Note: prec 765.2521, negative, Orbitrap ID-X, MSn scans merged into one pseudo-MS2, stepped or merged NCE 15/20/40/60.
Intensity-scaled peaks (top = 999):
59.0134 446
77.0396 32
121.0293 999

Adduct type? [M+Cl]-. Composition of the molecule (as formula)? C37H46O15. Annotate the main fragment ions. 121.0293 C7H5O2-; 77.0396 C6H5-; 59.0134 C2H3O2-. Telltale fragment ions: 59.0134 = acetate or sugar cross-ring ion. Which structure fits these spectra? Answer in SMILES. C=C1C(OC(C)=O)C(OC(=O)c2ccccc2)C(OC(C)=O)C(C)(C)C2OC(O)(C(C)C2=O)C2(OC(C)=O)CC(C)C(OC(C)=O)C2C1OC(C)=O. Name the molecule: Kansuinin A.
